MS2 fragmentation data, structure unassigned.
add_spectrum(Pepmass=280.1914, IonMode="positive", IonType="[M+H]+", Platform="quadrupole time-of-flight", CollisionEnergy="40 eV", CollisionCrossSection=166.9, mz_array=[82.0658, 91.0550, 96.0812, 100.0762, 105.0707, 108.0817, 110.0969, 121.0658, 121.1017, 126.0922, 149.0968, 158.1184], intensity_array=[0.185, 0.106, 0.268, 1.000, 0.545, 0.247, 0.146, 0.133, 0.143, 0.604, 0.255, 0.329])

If [M+H]+ is correct, the neutral compound is 280.1914 - 1.0073 = 279.1841 Da.
9 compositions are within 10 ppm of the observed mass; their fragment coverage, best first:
C16H25NO3 +2.4 ppm, 100%
C9H22FN7O2 +8.0 ppm, 70%
C9H25N7OS 0.0 ppm, 64%
C10H26N5O2P +6.1 ppm, 64%
C14H22FN5 -6.4 ppm, 48%
Best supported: C16H25NO3, mass error +2.4 ppm, RDBE 5.
Given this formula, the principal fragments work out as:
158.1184 C8H16NO2+, loss of C8H10O
149.0968 C10H13O+, loss of C6H13NO2
126.0922 C7H12NO+, loss of C9H14O2
110.0969 C7H12N+, loss of C9H14O3
108.0817 C7H10N+, loss of C9H16O3
105.0707 C8H9+, loss of C8H17NO3
100.0762 C5H10NO+, loss of C11H16O2
96.0812 C6H10N+, loss of C10H16O3
82.0658 C5H8N+, loss of C11H18O3
Substructures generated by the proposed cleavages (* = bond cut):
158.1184 *CCN1CC(OC)CC1CO
149.0968 *CCOc1cc(C)ccc1C
105.0707 *c1cc(C)ccc1C
Thus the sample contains [(2S,4S)-1-[2-(2,5-dimethylphenoxy)ethyl]-4-methoxypyrrolidin-2-yl]methanol (C16H25NO3), drawn as COC1CC(CO)N(CCOc2cc(C)ccc2C)C1.
